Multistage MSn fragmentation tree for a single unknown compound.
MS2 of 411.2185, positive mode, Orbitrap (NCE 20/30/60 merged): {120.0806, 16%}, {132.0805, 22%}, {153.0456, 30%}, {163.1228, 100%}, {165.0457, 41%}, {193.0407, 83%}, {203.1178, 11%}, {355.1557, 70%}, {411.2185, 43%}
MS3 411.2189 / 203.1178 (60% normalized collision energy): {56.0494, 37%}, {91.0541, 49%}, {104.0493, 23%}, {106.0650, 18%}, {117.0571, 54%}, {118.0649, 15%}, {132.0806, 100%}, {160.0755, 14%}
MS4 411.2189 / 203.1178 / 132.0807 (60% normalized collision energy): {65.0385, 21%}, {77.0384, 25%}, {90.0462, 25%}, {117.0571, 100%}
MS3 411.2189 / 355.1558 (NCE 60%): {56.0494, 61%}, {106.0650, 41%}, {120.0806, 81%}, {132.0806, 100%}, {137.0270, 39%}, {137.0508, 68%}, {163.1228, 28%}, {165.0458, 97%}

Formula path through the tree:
C23H28FN4O2+, minus C11H13FN2O gives C12H15N2O+, minus C3H5NO gives C9H10N+
C23H28FN4O2+, minus CH9FO gives C22H19N4O+
1. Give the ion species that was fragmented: [M+H]+
2. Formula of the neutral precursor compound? C23H27FN4O2
3. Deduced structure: CC(C)(C)n1c(=O)c2ccc(F)cc2n1CC(=O)N1CCN(c2ccccc2)CC1
4. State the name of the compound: 2-TERT-BUTYL-6-FLUORO-1-[2-OXO-2-(4-PHENYLPIPERAZIN-1-YL)ETHYL]-2,3-DIHYDRO-1H-INDAZOL-3-ONE
